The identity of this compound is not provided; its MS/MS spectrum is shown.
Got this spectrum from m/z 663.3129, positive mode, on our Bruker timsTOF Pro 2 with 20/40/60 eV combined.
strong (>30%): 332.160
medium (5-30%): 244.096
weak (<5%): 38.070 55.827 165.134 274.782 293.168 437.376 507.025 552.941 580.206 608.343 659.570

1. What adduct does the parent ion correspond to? [2M+H]+
2. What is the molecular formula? C17H21N3O4
3. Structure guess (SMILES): COCc1nc(O)cc(N2CCOC(c3cccc(OC)c3)C2)n1
